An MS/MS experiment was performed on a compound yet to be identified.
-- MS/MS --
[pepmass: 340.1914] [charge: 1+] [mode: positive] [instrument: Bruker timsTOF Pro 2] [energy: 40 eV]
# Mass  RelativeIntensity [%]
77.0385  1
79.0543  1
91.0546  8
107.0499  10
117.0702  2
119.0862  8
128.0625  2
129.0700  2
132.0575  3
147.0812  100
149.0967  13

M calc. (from [M+H]+): 340.1914 - 1.0073 = 339.1841 Da
Formula: C21H25NO3, +2.0 ppm, RDBE 10 (one of 32 candidates at 10 ppm).
Can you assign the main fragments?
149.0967 C10H13O+, loss of C11H13NO2
147.0812 C10H11O+, loss of C11H15NO2
119.0862 C9H11+, loss of C12H15NO3
107.0499 C7H7O+, loss of C14H19NO2; hydroxybenzyl
91.0546 C7H7+, loss of C14H19NO3; benzyl/tropylium
Substructures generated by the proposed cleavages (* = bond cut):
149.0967 *Cc1cccc(OCCC)c1
147.0812 *CCc1ccc2c(c1)CCO2
91.0546 *Cc1cccc(*)c1
This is N-[2-(2,3-dihydro-1-benzofuran-5-yl)ethyl]-2-(3-propoxyphenyl)acetamide (C21H25NO3): CCCOc1cccc(CC(=O)NCCc2ccc3c(c2)CCO3)c1
